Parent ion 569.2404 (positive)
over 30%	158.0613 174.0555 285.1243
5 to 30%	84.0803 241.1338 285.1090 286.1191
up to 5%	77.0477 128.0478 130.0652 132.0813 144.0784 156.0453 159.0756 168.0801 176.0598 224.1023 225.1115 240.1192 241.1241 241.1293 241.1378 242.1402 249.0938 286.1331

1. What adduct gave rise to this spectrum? [2M+H]+
2. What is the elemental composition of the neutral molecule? C16H16N2O3
3. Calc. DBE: 10
4. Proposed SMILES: O=C(O)C1CCCCN1C(=O)c1cccc2ccncc12
5. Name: 1-(isoquinoline-8-carbonyl)piperidine-2-carboxylic acid
6. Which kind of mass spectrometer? Bruker timsTOF Pro 2
7. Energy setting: 60 eV
8. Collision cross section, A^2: 227.4
